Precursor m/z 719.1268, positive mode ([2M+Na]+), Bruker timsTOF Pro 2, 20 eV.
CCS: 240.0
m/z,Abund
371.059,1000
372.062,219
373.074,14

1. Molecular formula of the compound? C15H13FN4O3S
2. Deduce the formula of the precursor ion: C30H26F2N8NaO6S2+
